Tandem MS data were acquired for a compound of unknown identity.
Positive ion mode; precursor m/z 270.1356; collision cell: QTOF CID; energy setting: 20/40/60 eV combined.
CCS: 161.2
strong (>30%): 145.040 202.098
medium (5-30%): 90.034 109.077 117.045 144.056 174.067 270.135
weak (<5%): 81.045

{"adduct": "[M+H]+", "formula": "C14H15N5O", "smiles": "c1cnn(CCCNC(=O)c2cn3ccccc3n2)c1"}
